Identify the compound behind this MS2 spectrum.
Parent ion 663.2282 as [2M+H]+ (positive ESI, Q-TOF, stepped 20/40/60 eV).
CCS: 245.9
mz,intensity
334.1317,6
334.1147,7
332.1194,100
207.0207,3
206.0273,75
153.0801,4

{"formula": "C15H17N5O2S", "smiles": "CCn1cnnc1CNC(=O)c1sc(-c2ccc(C)o2)nc1C"}
